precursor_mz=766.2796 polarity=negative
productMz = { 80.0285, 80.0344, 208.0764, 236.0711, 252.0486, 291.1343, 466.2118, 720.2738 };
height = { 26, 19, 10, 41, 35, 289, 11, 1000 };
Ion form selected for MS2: [M+HCOO]-. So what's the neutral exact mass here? 721.2822. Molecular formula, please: C41H43N3O7S. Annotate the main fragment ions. 720.2738 C41H42N3O7S-; 291.1343 C15H19N2O4-; 252.0486 C15H10NOS-. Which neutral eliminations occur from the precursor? CH2O2 (formic acid from the adduct) to 720.2738. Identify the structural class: Oxazoles. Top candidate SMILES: O=C(CCCCCCC(=O)Nc1ccc(C2OC(CSc3nc(-c4ccccc4)c(-c4ccccc4)o3)CC(c3ccc(CO)cc3)O2)cc1)NO. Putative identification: Tubacin. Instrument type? Orbitrap ID-X. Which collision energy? NCE 15%.
